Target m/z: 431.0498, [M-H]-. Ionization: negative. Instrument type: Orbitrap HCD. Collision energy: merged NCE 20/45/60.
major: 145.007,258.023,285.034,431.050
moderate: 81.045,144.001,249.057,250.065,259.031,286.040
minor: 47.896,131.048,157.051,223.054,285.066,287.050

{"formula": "C18H14ClFN6O2S", "fragments": "286.040 C12H8N5O2S-; 81.045 C4H5N2-", "smiles": "Cn1cc(S(=O)(=O)Nc2nc3ccccc3nc2Nc2ccc(F)c(Cl)c2)cn1"}
